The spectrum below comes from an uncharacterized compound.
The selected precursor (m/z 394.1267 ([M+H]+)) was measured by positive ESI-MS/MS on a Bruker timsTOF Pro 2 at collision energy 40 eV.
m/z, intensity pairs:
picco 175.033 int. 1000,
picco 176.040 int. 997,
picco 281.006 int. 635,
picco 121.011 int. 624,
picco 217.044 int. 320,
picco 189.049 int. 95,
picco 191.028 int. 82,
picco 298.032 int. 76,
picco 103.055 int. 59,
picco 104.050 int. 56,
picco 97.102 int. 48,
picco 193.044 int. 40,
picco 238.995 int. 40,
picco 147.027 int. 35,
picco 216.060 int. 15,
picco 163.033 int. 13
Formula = C18H23N3O3S2
Smiles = CC1CCC(NC(=O)CS(=O)(=O)Cc2nnc(-c3ccccc3)s2)CC1
